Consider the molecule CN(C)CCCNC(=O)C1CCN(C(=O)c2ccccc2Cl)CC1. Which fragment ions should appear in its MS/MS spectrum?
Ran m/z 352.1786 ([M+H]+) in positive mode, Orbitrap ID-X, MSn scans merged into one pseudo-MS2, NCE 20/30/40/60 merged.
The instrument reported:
75.0229 29 C6H3+
129.0102 14
138.9946 100 C7H4ClO+
139.0054 16
222.0684 7 C12H13ClNO+
249.0791 10 C13H14ClN2O+
307.1209 56 C16H20ClN2O2+
352.1786 25 C18H27ClN3O2+
